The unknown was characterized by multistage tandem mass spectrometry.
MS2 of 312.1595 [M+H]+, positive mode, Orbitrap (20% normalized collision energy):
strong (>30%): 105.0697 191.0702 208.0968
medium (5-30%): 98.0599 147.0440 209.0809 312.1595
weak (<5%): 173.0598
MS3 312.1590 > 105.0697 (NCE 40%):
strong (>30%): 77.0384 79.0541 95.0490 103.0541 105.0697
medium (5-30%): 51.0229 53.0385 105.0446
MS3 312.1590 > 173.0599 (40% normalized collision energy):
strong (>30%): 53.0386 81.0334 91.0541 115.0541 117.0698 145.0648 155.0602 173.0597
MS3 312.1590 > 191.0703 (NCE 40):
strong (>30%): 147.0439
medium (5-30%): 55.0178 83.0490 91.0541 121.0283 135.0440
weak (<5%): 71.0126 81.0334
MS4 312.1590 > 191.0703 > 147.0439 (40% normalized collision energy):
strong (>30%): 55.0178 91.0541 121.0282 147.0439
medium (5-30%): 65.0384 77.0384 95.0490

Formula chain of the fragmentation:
C19H22NO3+ -(C11H13NO3)-> C8H9+
C19H22NO3+ -(C8H13NO)-> C11H9O2+
C19H22NO3+ -(C8H11N)-> C11H11O3+ -(C2H4O)-> C9H7O2+
{"formula": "C19H21NO3", "smiles": "CC(NC(=O)CCC1COc2ccccc2O1)c1ccccc1"}
